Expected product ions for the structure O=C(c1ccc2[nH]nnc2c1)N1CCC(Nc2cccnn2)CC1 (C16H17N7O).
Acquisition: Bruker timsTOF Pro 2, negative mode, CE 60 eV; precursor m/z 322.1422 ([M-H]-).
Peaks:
89.027 76
90.035 43 C6H4N-
94.041 100 C4H4N3-
117.033 82
120.057 40 C6H6N3-
173.047 53 C8H5N4O-
185.047 41 C9H5N4O-
227.094 85 C12H11N4O-
